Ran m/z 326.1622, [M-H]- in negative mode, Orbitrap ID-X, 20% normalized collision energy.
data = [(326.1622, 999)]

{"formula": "C17H21N5O2"}
